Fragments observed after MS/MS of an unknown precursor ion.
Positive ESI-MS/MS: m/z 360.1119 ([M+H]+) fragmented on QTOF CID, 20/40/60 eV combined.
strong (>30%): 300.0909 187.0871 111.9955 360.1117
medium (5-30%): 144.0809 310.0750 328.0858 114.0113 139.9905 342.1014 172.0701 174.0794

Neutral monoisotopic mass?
359.1037
Elemental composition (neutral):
C18H18ClN3O3
Annotation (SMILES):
COCC(=O)N1CCCc2ccc(NC(=O)c3cc(Cl)ccn3)cc21
